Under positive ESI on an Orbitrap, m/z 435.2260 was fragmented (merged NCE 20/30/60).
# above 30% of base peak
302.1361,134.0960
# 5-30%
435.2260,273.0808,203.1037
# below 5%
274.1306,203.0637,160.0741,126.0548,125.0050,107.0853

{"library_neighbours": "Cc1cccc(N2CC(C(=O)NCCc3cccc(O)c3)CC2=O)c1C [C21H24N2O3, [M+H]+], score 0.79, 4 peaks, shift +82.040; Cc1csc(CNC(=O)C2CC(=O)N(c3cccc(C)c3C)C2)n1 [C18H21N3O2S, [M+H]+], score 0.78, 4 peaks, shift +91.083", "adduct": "[M+H]+", "candidate_formulas": "C16H32Cl2N10 (-0.3 ppm), C22H26N8O2 (+2.0 ppm), C17H32FN6O4P (-4.5 ppm); 62 CHNOPSFCl formulas within 5 ppm", "formula": "C22H26N8O2", "smiles": "Cc1ccc(N2CC(C(=O)N3CCN(c4ncnc5c4nnn5C)CC3)CC2=O)cc1C"}
